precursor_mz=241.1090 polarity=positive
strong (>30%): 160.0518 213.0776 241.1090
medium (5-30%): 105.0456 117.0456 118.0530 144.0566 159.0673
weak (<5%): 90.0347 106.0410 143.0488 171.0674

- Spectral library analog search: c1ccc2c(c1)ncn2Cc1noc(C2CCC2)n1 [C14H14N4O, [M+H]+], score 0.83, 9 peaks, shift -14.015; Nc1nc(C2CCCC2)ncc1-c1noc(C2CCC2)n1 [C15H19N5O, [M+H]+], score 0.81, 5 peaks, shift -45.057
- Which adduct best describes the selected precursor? [M+H]+
- Candidate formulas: C5H14ClFN8 (+1.4 ppm), C13H12N4O (+2.6 ppm), C13H20S2 (+4.5 ppm), C9H20O5S (-5.9 ppm), C7H14F2N4O3 (-7.0 ppm); 15 CHNOPSFCl formulas within 10 ppm
- Give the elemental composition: C13H12N4O
- State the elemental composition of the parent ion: C13H13N4O+
- Give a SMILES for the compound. c1cc(-c2noc(C3CCC3)n2)c2cc[nH]c2n1
- MS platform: Bruker timsTOF Pro 2
- CE: stepped 20/40/60 eV
- Collision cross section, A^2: 158.5
